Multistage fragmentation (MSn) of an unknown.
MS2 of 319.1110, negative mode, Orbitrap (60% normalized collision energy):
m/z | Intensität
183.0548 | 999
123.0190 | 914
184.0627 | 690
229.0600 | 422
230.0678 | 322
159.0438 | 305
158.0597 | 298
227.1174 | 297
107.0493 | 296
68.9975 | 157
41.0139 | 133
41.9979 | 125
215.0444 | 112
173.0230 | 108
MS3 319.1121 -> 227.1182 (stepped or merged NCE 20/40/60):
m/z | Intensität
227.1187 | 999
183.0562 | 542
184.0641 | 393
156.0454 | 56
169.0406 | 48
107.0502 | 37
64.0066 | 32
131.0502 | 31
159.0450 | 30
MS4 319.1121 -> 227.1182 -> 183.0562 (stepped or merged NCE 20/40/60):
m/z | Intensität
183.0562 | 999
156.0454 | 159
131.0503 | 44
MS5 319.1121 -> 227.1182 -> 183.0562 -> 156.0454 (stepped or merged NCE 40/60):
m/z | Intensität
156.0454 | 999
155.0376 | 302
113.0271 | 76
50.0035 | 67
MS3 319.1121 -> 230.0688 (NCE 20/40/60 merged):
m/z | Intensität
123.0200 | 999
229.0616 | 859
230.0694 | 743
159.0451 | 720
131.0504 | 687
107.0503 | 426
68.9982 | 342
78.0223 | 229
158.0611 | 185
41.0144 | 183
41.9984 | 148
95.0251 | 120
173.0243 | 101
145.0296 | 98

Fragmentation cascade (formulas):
C16H19N2O3S- -(C2H4O2S)-> C14H15N2O- -(C3H8)-> C11H7N2O- -(CHN)-> C10H6NO-
C16H19N2O3S- -(C4H9S)-> C12H10N2O3-
Question: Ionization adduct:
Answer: [M-H]-
Question: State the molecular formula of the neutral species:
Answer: C16H20N2O3S
Question: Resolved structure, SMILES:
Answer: CCCOc1ccc(Cc2c(O)nc(SC)[nH]c2=O)cc1C
Question: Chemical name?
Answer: 5-(3-methyl-4-propoxybenzyl)-2-(methylsulfanyl)-4,6-pyrimidinediol
